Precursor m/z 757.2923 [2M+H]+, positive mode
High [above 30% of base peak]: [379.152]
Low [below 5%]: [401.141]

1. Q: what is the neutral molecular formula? C18H22N2O7
2. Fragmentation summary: 379.152 C18H23N2O7+
3. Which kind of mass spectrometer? Bruker timsTOF Pro 2
4. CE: 20 eV
5. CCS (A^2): 258.6
